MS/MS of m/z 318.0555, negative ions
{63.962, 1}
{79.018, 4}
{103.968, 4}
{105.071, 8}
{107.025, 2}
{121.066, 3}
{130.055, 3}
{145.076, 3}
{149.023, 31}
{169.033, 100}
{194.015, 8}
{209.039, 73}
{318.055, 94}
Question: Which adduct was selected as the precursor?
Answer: [M-H]-
Question: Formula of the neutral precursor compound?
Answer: C14H13N3O4S
Question: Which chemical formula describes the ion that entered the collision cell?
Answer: C14H12N3O4S-
Question: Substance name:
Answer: 3-ethyl-N-[5-(furan-2-yl)-1,3,4-oxadiazol-2-yl]benzene-1-sulfonamide
Question: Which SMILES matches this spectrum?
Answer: CCc1cccc(S(=O)(=O)Nc2nnc(-c3ccco3)o2)c1
Question: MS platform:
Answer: Bruker timsTOF Pro 2
Question: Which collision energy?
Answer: 20/40/60 eV combined
Question: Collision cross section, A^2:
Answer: 174.3
